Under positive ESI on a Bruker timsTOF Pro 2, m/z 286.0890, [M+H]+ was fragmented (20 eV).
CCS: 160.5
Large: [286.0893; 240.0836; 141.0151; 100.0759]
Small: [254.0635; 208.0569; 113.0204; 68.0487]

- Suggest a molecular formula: C13H13F2NO4
- Predicted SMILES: COC1(C(=O)O)CCN(C(=O)c2cc(F)cc(F)c2)C1
- What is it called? 1-(3,5-difluorobenzoyl)-3-methoxypyrrolidine-3-carboxylic acid
